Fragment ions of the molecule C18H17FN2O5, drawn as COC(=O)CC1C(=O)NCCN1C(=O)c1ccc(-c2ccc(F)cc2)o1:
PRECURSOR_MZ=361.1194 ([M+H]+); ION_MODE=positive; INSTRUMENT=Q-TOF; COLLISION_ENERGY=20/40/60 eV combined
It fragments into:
# major (over 30%)
133.0459, 189.0353, 329.0937
# moderate (5 to 30%)
232.0777, 287.0835
CCS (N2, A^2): 182.9
